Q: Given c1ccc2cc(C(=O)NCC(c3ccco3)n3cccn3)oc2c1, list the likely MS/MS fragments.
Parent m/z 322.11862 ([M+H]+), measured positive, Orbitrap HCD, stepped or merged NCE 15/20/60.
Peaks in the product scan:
89.03820(9) "C7H5+",
95.01248(4),
136.03920(13) "C7H6NO2+",
145.02809(100) "C9H5O2+",
186.05494(4) "C11H8NO2+",
211.07551(2),
226.08647(2) "C14H12NO2+",
254.08118(96) "C15H12NO3+"
